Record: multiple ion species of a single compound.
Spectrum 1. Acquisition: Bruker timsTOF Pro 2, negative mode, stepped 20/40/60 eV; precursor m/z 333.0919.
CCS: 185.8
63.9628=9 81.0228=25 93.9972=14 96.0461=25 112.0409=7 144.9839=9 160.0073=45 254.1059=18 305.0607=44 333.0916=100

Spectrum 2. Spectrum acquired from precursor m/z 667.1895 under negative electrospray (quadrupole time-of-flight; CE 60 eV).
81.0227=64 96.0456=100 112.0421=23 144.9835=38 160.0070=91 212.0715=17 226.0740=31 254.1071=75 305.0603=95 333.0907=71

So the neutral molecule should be 334.0992 from 333.0919 as [M-H]-, 334.0984 from 667.1895 as [2M-H]-.
Provide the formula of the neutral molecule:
C16H18N2O4S
Which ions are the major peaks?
from the [M-H]- precursor, 305.0607 C14H13N2O4S-; 160.0073 C5H6NO3S-; 96.0461 C5H6NO-; 93.9972 CH4NO2S-; 81.0228 C4H3NO-
Structure, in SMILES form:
CNS(=O)(=O)c1ccc(C(=O)NC2(c3ccccc3)CCC2)o1
